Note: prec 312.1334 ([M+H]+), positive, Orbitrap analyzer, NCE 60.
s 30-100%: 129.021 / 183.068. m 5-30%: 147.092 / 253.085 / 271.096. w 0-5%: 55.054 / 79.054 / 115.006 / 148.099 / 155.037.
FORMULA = C12H18ClN7O
SMILES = Nc1nc(N2CCCCCC2)c(Cl)nc1C(=O)N=C(N)N
NAME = n,n-hexamethyleneamiloride
